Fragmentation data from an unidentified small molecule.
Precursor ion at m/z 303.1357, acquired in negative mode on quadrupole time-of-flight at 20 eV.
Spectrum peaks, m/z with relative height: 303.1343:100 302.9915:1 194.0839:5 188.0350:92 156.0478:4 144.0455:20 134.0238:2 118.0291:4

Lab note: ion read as [M-H]-, so M = 303.1357 + 1.0073 = 304.1430 Da.
29 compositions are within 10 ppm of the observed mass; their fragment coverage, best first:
C16H20N2O4 +2.2 ppm, 97%
C9H20N8O2S -0.1 ppm, 84%
C9H17FN8O3 +7.3 ppm, 84%
C7H19F3N8S +8.0 ppm, 84%
C16H20N2O4 accounts for the largest share of fragment intensity and is selected (+2.2 ppm, RDBE 8).
Main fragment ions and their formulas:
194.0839 C10H12NO3-, loss of C6H7NO
188.0350 C10H6NO3-, loss of C6H13NO
144.0455 C9H6NO-, loss of C7H13NO3
118.0291 C7H4NO-, loss of C9H15NO3
Which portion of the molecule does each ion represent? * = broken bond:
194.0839 *C(=O)C(*)CC(=O)N1CC(O)C(C)(C)C1
188.0350 *C(=O)CC1Oc2ccccc2NC1=O
118.0291 *C(=O)Nc1ccccc1*
The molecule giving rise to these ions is CC1(C)CN(C(=O)CC2Oc3ccccc3NC2=O)CC1O (C16H20N2O4).
